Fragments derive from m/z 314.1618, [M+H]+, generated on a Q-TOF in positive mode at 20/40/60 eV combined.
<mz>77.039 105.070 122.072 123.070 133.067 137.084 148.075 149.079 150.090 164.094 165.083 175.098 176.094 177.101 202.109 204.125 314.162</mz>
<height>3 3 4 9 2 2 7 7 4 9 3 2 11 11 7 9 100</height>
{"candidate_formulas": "C13H28FNO2S2 (-0.1 ppm), C13H20FN5O3 (-1.6 ppm), C16H19N5O2 (+2.1 ppm), C9H24FN7S2 (+8.5 ppm), C14H18F3N5 (+9.9 ppm); 28 CHNOPSFCl formulas within 10 ppm", "formula": "C16H19N5O2", "fragments": "204.125 C10H14N5+, 202.109 C10H12N5+, 176.094 C8H10N5+, 164.094 C7H10N5+, 150.090 C9H12NO+, 148.075 C9H10NO+, 77.039 C6H5+", "groups": "alcohol, benzene ring, pyrimidine", "smiles": "CCc1cc(NCC(O)COc2ccccc2)n2ncnc2n1"}
